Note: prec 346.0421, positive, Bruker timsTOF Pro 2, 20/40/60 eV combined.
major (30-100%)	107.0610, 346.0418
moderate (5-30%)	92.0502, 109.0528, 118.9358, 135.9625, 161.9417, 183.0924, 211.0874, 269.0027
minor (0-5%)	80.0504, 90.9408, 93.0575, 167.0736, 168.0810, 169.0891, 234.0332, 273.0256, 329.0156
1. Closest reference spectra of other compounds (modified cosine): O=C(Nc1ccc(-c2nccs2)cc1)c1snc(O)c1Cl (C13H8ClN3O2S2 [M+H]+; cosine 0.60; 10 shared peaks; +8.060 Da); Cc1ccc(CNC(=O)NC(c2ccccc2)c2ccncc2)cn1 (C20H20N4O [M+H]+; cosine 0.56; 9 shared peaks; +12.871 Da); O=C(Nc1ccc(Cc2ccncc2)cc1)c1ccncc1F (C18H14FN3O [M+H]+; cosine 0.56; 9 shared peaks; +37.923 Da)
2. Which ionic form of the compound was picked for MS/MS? [M+H]+
3. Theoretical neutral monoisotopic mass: 345.0339
4. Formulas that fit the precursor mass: C16H12ClN3O2S (+2.7 ppm), C16H9ClFN3O3 (+9.2 ppm), C11H17Cl2NO7 (-9.8 ppm), C9H17FN3O4PS2 (-9.8 ppm); 115 CHNOPSFCl formulas within 10 ppm
5. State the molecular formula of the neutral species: C16H12ClN3O2S
6. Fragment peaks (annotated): 161.9417 C4HClNO2S+; 135.9625 C3H3ClNOS+; 107.0610 C6H7N2+
7. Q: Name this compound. 4-chloro-3-hydroxy-N-[4-(phenylamino)phenyl]-1,2-thiazole-5-carboxamide
8. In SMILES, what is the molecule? O=C(Nc1ccc(Nc2ccccc2)cc1)c1snc(O)c1Cl
